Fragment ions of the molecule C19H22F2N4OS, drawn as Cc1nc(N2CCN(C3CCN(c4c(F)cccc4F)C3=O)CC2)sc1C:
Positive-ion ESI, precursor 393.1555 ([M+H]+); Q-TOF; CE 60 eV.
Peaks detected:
• 70.0650	11 "C4H8N+"
• 87.0263	24
• 95.0293	9 "C6H4F+"
• 114.0374	16 "C5H8NS+"
• 128.0407	15 "C5H8N2S+"
• 128.0532	17
• 129.0483	12 "C5H9N2S+"
• 140.0311	13 "C7H4F2N+"
• 141.0488	28
• 142.0468	100 "C7H6F2N+"
• 155.0644	86
• 181.0802	14
CCS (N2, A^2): 186.5
